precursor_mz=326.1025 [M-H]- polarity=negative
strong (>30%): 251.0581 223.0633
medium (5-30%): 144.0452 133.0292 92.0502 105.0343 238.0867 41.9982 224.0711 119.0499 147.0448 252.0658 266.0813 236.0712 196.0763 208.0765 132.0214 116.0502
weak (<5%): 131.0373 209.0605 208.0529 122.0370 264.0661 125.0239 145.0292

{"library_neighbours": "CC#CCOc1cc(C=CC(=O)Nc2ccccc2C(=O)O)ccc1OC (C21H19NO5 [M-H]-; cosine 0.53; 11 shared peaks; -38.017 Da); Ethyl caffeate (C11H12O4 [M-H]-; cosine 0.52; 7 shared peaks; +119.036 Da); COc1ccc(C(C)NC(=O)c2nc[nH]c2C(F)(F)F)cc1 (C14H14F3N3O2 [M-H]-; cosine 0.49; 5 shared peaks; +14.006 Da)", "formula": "C18H17NO5", "class": "Cinnamic acid amides", "smiles": "COc1ccc(C=CC(=O)Nc2ccccc2C(=O)O)cc1OC", "name": "tranilast", "instrument": "Orbitrap ID-X", "collision_energy": "NCE 60"}
